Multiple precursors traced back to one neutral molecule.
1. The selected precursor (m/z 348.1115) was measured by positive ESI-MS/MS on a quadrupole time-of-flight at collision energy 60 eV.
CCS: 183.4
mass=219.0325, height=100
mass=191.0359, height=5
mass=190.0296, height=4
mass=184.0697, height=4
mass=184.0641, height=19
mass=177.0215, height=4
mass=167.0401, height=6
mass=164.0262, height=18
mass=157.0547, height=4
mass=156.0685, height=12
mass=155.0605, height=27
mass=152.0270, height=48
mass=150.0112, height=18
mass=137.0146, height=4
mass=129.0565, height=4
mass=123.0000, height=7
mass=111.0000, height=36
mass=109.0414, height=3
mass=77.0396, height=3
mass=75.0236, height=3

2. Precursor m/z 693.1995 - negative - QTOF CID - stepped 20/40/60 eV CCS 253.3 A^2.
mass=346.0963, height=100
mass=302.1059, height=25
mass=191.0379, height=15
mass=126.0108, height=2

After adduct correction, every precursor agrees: 347.1042 from 348.1115 as [M+H]+; 347.1034 from 693.1995 as [2M-H]-.
Question: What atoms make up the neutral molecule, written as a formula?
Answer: C17H18ClN3O3
Question: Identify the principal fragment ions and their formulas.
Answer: from the [M+H]+ precursor, 219.0325 C11H8ClN2O+, 177.0215 C9H6ClN2+, 156.0685 C10H8N2+, 155.0605 C10H7N2+, 111.0000 C6H4Cl+
Question: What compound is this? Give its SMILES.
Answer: c1(-n2ncc(C(=O)N3CCCC(C(=O)O)C3)c2C)cccc(Cl)c1
